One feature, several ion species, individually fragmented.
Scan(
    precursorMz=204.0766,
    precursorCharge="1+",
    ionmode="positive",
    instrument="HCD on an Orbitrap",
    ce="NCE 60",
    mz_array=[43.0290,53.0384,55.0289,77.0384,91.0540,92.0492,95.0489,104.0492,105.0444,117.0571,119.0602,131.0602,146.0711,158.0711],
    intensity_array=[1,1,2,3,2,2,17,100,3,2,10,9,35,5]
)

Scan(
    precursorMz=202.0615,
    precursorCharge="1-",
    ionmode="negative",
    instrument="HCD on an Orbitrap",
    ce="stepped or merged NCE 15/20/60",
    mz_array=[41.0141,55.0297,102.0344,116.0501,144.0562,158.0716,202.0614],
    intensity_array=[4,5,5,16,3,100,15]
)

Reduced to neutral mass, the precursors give 203.0693 from 204.0766 as [M+H]+, 203.0688 from 202.0615 as [M-H]-.
From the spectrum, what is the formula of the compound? C10H9N3O2. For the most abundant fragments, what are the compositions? from the [M+H]+ precursor, 158.0711 C9H8N3+; 146.0711 C8H8N3+; 77.0384 C6H5+. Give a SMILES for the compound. O=C(O)Cn1cnc(-c2ccccc2)n1.
